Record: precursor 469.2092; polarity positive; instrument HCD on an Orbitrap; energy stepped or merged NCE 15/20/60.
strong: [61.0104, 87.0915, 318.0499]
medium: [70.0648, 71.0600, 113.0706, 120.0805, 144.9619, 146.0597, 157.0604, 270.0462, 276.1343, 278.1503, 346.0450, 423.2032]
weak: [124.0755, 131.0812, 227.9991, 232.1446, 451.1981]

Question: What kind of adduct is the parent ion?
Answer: [M+H]+
Question: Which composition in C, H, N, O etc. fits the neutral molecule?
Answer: C24H28N4O6
Question: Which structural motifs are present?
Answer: carboxylic acid, urea, benzene ring, piperazine
Question: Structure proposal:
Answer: O=C(O)C(Cc1ccccc1)NC(=O)N1CCN(C(=O)NC(Cc2ccccc2)C(=O)O)CC1
